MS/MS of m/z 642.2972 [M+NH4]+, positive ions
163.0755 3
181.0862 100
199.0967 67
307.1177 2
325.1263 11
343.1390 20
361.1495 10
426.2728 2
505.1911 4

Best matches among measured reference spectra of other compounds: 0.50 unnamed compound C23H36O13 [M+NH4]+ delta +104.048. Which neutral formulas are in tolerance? C25H44Cl2FN8O3P (-0.2 ppm), C27H44O16 (+0.7 ppm), C21H44Cl2F2N10O3S (-4.8 ppm); 344 CHNOPSFCl formulas within 5 ppm. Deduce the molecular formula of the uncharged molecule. C27H44O16. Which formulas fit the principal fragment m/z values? 505.1911 C22H33O13+, 361.1495 C16H25O9+, 343.1390 C16H23O8+, 199.0967 C10H15O4+, 181.0862 C10H13O3+. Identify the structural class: Prenol lipids / Terpene glycosides. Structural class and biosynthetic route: Terpenoids / Monoterpenoids. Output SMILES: CC(C)CC(=O)OC1OC=C(COC2OC(COC3OC(CO)C(O)C(O)C3O)C(O)C(O)C2O)C2CC(O)C(CO)C12. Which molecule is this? Kanokoside D. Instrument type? Orbitrap ID-X. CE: NCE 15%.
